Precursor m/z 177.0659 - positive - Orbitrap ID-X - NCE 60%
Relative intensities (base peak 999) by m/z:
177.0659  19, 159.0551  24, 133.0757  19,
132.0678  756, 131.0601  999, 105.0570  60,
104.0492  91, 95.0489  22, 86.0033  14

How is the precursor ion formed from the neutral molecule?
[M+H]+
What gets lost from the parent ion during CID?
CH2O2 (formic acid (or H2O + CO)) to 131.0601
What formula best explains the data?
C9H8N2O2
Proposed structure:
O=C(O)Cc1ccc2nc[nH]c2c1
